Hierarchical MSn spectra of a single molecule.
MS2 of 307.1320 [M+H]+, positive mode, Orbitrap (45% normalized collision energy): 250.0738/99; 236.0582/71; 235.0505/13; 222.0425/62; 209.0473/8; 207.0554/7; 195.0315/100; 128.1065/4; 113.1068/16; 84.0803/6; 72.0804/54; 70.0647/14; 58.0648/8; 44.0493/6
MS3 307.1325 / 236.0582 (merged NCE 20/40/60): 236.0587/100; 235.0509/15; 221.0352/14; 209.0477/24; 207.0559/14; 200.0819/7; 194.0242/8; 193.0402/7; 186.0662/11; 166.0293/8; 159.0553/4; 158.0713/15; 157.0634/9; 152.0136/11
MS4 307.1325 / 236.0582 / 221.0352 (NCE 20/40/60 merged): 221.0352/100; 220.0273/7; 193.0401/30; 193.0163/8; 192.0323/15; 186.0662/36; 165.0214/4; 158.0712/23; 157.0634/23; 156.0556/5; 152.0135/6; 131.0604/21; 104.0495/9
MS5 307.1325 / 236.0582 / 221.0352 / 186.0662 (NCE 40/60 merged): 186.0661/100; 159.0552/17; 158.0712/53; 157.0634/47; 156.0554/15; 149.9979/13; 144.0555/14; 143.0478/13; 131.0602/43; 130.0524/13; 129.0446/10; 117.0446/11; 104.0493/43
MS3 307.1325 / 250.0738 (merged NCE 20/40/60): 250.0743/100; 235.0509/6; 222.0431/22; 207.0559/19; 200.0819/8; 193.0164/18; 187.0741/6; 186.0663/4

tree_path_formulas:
C15H20ClN4O+, minus C4H9N gives C11H11ClN3O+, minus CH3 gives C10H8ClN3O+, minus Cl gives C10H8N3O+
C15H20ClN4O+, minus C3H7N gives C12H13ClN3O+
formula: C15H19ClN4O
smiles: COc1cc2ncnc(N3CCCN(C)CC3)c2cc1Cl
